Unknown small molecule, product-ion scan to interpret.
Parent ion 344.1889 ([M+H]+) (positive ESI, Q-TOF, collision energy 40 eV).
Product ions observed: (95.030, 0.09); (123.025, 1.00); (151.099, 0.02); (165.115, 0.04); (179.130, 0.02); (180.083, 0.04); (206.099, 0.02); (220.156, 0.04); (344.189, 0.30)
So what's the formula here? C18H22FN5O. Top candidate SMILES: CN(C)c1nccc(N2CCCN(C(=O)c3ccc(F)cc3)CC2)n1.
